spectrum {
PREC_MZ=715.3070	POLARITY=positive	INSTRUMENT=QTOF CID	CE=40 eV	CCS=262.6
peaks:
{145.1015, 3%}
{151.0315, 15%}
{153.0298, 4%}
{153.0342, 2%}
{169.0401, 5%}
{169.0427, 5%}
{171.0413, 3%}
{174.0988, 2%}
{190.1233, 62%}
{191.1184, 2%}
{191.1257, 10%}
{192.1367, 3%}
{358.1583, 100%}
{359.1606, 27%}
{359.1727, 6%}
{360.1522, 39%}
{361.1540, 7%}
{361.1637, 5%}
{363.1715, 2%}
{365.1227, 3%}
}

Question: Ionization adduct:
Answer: [2M+H]+
Question: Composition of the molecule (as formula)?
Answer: C21H24ClNO2
Question: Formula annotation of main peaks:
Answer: 190.1233 C12H16NO+; 169.0427 C9H10ClO+; 151.0315 C9H8Cl+
Question: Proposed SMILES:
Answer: O=C(NC(CCO)c1ccc(Cl)cc1)C1C2C3CC4C5C3CC2C5C41
